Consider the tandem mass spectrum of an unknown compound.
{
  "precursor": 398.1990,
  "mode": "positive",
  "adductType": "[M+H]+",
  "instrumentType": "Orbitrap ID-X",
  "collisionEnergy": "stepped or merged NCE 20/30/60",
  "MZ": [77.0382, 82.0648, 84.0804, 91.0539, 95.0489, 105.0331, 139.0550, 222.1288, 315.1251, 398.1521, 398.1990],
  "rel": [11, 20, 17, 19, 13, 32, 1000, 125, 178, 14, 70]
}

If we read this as [M+H]+, the neutral should be 398.1990 - 1.0073 = 397.1917 Da.
formula_candidates=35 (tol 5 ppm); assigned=C21H24FN5O2; error=+0.8 ppm; rdbe=12
Key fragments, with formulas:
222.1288 C13H17FNO+, loss of C8H8N4O
139.0550 C8H8FO+, loss of C13H17N5O
105.0331 C7H5O+, loss of C14H20FN5O
Fragment-to-structure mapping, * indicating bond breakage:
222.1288 *C1CCN(Cc2ccc(OC)c(F)c2)CC1
139.0550 *Cc1ccc(OC)c(F)c1
105.0331 *c1ccc(OC)c(*)c1
Assigned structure COc1ccc(CN2CCC(Oc3ncc(-c4cnn(C)c4)cn3)CC2)cc1F; molecular formula C21H24FN5O2.
